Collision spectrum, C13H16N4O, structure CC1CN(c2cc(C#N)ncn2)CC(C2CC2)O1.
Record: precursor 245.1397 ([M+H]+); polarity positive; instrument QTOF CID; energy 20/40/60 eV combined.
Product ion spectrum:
M/Z, Int. %
245.140, 100
134.072, 22
133.052, 11
161.083, 10
94.040, 10
107.061, 9
106.040, 7
67.029, 6
80.050, 4
79.029, 4
121.052, 4
117.045, 3
CCS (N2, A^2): 161.9
